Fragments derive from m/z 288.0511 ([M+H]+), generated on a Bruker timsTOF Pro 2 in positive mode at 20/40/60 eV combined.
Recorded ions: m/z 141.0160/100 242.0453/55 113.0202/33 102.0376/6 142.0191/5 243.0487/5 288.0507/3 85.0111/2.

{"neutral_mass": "287.0428", "precursor_ion": "C12H12F2NO3S+", "fragments": "242.0453 C11H10F2NOS+, 113.0202 C6H3F2+, 102.0376 C4H8NS+", "neutral_losses": "CH2O2 (formic acid (or H2O + CO)) to 242.0453", "formula": "C12H11F2NO3S", "smiles": "O=C(NC1(C(=O)O)CCSC1)c1cc(F)ccc1F", "name": "3-(2,5-difluorobenzamido)thiolane-3-carboxylic acid"}
